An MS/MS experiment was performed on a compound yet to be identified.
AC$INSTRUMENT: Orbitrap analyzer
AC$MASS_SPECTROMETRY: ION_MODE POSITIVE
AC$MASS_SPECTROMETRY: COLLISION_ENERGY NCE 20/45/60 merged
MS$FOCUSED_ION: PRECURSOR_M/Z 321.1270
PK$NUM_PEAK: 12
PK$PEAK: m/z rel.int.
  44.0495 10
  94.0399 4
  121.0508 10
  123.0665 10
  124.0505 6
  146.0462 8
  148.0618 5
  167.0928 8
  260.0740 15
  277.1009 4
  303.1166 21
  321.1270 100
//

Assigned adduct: [M+H]+. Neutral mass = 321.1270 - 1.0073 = 320.1197 Da.
30 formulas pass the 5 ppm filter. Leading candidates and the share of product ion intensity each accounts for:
C14H14F2N6O 0.0 ppm, 100%
C9H20N8OS2 -1.3 ppm, 73%
C11H21ClN6OS +3.5 ppm, 66%
C10H21N6O2PS +4.0 ppm, 71%
In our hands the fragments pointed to C14H14F2N6O: 0.0 ppm, RDBE 10.
Fragments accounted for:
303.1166 C14H13F2N6+, loss of water (H2O)
277.1009 C12H11F2N6+, loss of C2H4O
260.0740 C12H8F2N5+, loss of C2H7NO
148.0618 C6H6N5+, loss of C8H9F2NO
146.0462 C6H4N5+, loss of C8H11F2NO
44.0495 C2H6N+, loss of C12H9F2N5O
Cleavage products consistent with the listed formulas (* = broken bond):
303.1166 *CCNc1nc(Nc2ccc(F)c(F)c2)nc2c1cnn2C
277.1009 *Nc1nc(Nc2ccc(F)c(F)c2)nc2c1cnn2C
260.0740 *c1nc(Nc2ccc(F)c(F)c2)nc2c1cnn2C
Taken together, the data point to Cn1ncc2c(NCCO)nc(Nc3ccc(F)c(F)c3)nc21 (C14H14F2N6O).
